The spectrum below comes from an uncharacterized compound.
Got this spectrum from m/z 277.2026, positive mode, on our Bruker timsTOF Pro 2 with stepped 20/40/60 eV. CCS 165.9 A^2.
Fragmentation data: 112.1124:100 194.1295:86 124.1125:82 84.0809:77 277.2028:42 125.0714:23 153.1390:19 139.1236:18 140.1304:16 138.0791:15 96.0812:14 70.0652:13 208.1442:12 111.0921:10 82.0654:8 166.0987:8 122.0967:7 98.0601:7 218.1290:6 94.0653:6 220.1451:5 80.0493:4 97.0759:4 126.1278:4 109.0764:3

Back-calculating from [M+H]+, 277.2026 - 1.0073 yields a neutral mass of 276.1953 Da.
With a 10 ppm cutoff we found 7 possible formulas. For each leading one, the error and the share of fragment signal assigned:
C15H24N4O +1.1 ppm, 100%
C12H25FN4O2 -3.0 ppm, 69%
C13H29N2O2P -4.9 ppm, 69%
C8H21FN10 +6.7 ppm, 70%
Under C15H24N4O, m/z 153.1390 reads as C9H17N2+; under C8H21FN10 it has no valid formula.
Top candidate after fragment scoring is C15H24N4O at +1.1 ppm with RDBE 6.
Consistent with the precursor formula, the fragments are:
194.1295 C10H16N3O+, loss of C5H9N
153.1390 C9H17N2+, loss of C6H8N2O
140.1304 C8H16N2+, loss of C7H9N2O
139.1236 C8H15N2+, loss of C7H10N2O
138.0791 C7H10N2O+, loss of C8H15N2
125.0714 C6H9N2O+, loss of C9H16N2
124.1125 C8H14N+, loss of C7H11N3O
112.1124 C7H14N+, loss of C8H11N3O
84.0809 C5H10N+, loss of C10H15N3O
The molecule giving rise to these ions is c1(O)cc(CC)nc(CN(CC2CCCN2)C2CC2)n1 (C15H24N4O).
